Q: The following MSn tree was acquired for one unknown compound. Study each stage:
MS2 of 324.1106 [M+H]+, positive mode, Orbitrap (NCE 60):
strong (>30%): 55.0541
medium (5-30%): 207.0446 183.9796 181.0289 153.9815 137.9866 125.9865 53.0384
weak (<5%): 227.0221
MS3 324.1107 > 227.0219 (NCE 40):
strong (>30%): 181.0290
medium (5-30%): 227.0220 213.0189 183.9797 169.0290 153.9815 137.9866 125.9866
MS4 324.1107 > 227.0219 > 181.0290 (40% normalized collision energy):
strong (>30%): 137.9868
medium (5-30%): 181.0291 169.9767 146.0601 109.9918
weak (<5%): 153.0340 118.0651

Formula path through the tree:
C15H19ClN3O3+ -(C6H11N)-> C9H8ClN2O3+ -(NO2)-> C9H8ClNO+
1. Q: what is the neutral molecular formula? C15H18ClN3O3
2. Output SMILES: O=C(c1ccc([N+](=O)[O-])cc1Cl)N1CCN(CC2CC2)CC1
